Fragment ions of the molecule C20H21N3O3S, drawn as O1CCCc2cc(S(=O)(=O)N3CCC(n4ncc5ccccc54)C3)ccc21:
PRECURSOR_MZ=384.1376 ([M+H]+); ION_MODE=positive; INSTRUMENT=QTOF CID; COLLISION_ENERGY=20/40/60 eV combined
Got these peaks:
77.0399 : 3.8 (C6H5+)
79.0553 : 4.7 (C6H7+)
103.0554 : 4.5 (C8H7+)
105.0345 : 4.2 (C7H5O+)
105.0710 : 16.4 (C8H9+)
133.0659 : 26.9 (C9H9O+)
149.0609 : 14.1
161.0722 : 8.2
186.1037 : 2.1 (C11H12N3+)
197.0278 : 26.0 (C9H9O3S+)
250.0655 : 8.1
384.1397 : 100.0 (C20H22N3O3S+)
CCS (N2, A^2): 191.3
